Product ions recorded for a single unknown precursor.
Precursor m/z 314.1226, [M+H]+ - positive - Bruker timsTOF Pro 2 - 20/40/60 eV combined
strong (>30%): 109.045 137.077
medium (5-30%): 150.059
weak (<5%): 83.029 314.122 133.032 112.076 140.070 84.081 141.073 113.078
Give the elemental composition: C15H20FNO3S. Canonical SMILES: CCC(C(=O)NC1CCS(=O)(=O)CC1)c1ccc(F)cc1. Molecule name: N-(1,1-dioxo-1lambda6-thian-4-yl)-2-(4-fluorophenyl)butanamide.
